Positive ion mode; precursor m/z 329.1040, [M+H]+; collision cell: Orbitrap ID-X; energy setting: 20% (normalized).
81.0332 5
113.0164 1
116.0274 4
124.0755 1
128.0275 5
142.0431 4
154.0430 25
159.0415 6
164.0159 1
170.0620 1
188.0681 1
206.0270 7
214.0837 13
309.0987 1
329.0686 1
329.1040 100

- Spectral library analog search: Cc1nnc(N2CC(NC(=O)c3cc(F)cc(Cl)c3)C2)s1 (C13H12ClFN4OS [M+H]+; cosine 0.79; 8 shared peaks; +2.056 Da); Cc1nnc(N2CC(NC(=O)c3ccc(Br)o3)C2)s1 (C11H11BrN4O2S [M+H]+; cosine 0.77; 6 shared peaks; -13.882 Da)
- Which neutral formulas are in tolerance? C14H15F3N4S (-0.7 ppm), C15H17FO7 (+2.7 ppm), C9H10F2N10O2 (+3.3 ppm), C13H14F2N4O4 (-4.8 ppm); 38 CHNOPSFCl formulas within 5 ppm
- Formula: C14H15F3N4S
- Key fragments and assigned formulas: 214.0837 C11H11F3N+; 159.0415 C8H6F3+; 154.0430 C6H8N3S+
- Annotated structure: Cc1nnc(N2CC(NCc3cccc(C(F)(F)F)c3)C2)s1
- Compound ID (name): 1-(5-methyl-1,3,4-thiadiazol-2-yl)-N-{[3-(trifluoromethyl)phenyl]methyl}azetidin-3-amine
